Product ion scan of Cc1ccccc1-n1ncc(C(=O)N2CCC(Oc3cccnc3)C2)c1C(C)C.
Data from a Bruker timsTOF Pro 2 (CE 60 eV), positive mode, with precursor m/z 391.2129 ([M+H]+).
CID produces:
<mz>91.0547 96.0448 118.0656 120.0446 130.0655 157.0820 158.0968 159.0638 183.0556 183.0922 184.0992 185.0710 197.0713 199.1235 211.0868 227.1181</mz>
<intensity>16 100 30 13 23 18 17 13 29 31 17 21 18 19 72 100</intensity>
CCS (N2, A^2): 199.0
